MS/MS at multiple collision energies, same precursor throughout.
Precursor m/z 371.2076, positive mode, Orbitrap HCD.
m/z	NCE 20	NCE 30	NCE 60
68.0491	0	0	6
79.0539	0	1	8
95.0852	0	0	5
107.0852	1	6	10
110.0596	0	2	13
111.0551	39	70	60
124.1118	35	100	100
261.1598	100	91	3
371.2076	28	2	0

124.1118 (C8H14N+) becomes the base peak at high energy, while 261.1598 (C15H21N2O2+) holds that role at low energy.
{"adduct": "[M+H]+", "formula": "C20H26N4O3", "smiles": "Cc1cnc(OCC23CCCC2CN(C(=O)Cc2c(C)noc2C)C3)nc1"}
